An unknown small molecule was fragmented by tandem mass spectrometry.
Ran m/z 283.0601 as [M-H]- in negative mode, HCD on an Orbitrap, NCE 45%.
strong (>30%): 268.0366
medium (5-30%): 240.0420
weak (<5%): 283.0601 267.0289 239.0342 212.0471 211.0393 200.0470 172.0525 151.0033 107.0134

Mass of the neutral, [M-H]- basis: 283.0601 + 1.0073 = 284.0674 Da
How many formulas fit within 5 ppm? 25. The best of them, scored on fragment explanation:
C14H14F2O2S -3.1 ppm, 100%
C16H12O5 -3.9 ppm, 100%
C7H14FN4O5P -4.3 ppm, 98%
C8H14ClFN4O4 -4.9 ppm, 95%
Parsimony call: C16H12O5 (-3.9 ppm, RDBE 11) beats C14H14F2O2S, which covers the fragments equally but needs more heteroatom kinds.
Proposed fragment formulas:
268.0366 C15H8O5-, loss of a methyl radical (CH3)
240.0420 C14H8O4-, loss of C2H3O
239.0342 C14H7O4-, loss of C2H4O
Each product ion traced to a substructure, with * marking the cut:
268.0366 *Oc1ccc(-c2cc(=O)c3c(O)cc(O)cc3o2)cc1
The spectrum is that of acacetin, C16H12O5, SMILES COc1ccc(-c2cc(=O)c3c(O)cc(O)cc3o2)cc1.
